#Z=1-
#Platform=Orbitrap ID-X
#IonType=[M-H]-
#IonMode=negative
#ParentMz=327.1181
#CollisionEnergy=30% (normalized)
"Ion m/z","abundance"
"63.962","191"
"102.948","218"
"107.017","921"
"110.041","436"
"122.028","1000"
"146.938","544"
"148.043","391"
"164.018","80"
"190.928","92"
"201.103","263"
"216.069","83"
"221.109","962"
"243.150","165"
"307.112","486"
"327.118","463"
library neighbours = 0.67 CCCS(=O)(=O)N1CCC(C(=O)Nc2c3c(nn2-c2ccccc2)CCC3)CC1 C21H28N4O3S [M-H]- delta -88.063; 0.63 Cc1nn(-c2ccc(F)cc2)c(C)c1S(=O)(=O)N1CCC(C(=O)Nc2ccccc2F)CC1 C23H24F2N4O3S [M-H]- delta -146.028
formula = C15H21FN2O3S
fragments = 221.109 C12H14FN2O-; 122.028 C3H8NO2S-; 107.017 C3H7O2S-
smiles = CCCS(=O)(=O)N1CCC(C(=O)Nc2ccccc2F)CC1
